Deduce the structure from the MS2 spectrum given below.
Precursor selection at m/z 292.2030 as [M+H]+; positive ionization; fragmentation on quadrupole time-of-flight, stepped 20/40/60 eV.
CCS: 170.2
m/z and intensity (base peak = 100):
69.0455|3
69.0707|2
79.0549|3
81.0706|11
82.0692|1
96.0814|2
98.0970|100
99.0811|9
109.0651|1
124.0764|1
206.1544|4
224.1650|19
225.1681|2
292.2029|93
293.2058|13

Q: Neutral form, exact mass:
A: 291.1947
Q: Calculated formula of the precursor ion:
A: C16H26N3O2+
Q: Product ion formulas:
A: 224.1650 C13H22NO2+; 206.1544 C13H20NO+; 99.0811 C6H11O+; 98.0970 C6H12N+; 81.0706 C6H9+; 79.0549 C6H7+
Q: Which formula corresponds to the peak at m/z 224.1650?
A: C13H22NO2+
Q: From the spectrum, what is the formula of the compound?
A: C16H25N3O2
Q: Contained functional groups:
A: amide, alcohol, piperidine, imidazole
Q: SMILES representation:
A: CC1CCN(C(=O)C2(O)CCCCC2)CC1n1ccnc1
